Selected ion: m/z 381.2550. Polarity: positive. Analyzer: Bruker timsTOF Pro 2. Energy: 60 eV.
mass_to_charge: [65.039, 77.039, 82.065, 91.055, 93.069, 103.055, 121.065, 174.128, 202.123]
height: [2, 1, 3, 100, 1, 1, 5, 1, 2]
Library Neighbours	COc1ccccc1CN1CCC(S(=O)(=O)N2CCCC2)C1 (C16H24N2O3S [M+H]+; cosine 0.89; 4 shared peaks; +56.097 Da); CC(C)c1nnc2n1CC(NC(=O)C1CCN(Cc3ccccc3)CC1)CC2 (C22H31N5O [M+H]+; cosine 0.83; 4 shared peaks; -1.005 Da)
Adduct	[M+H]+
Neutral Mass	380.2464
Formula	C24H32N2O2
Diagnostic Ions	91.055 = benzyl/tropylium
Smiles	CC(C)Oc1ccc(CCNC(=O)C2CCN(Cc3ccccc3)CC2)cc1
